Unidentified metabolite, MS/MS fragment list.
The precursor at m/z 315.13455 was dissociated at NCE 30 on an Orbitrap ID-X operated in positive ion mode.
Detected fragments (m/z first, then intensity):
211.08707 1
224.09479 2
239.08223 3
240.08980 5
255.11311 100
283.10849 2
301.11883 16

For [M+H]+ the neutral molecule weighs 315.13455 - 1.0073 = 314.1273.
Got 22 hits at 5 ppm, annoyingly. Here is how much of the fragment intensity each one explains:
C8H20FN6O4P +1.6 ppm, 100%
C17H18N2O4 +2.0 ppm, 100%
C9H22N4O6S +4.0 ppm, 100%
Rather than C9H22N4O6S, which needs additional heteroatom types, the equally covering C17H18N2O4 is selected (+2.0 ppm, RDBE 10).
Interpreting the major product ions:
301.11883 C16H17N2O4+, loss of CH2
255.11311 C15H15N2O2+, loss of C2H4O2
240.08980 C14H12N2O2+, loss of C3H7O2
Putative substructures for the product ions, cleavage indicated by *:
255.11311 *c1ncc2[nH]c3cc(OC)c(OC)cc3c2c1CC
Assign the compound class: Organoheterocyclic compounds > Indoles and derivatives > Pyridoindoles
Compound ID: DMCM; molecular formula C17H18N2O4; SMILES c1c(OC)c(OC)cc2c1[nH]c1cnc(C(=O)OC)c(CC)c12
